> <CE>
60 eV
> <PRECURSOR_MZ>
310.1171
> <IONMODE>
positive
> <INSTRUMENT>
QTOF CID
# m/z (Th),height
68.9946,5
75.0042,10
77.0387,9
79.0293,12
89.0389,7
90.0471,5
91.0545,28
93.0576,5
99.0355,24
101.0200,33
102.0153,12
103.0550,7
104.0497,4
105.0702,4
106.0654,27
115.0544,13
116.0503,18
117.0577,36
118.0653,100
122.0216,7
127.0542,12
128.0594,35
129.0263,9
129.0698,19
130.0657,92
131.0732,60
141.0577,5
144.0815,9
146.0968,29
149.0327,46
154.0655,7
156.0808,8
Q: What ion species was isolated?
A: [M+H]+
Q: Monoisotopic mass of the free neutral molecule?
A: 309.1089
Q: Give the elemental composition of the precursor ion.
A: C15H15F3N3O+
Q: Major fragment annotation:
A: 149.0327 C5H4F3N2+; 131.0732 C9H9N+; 130.0657 C9H8N+; 118.0653 C8H8N+; 117.0577 C8H7N+
Q: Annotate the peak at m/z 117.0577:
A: C8H7N+
Q: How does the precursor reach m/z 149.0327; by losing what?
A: C10H11NO
Q: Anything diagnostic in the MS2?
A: 91.0545 = benzyl/tropylium
Q: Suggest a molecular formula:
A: C15H14F3N3O
Q: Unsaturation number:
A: 9
Q: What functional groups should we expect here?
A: amide, benzene ring, pyrazole, trifluoromethyl
Q: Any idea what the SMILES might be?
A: CC1Cc2ccccc2N1C(=O)Cn1ccc(C(F)(F)F)n1
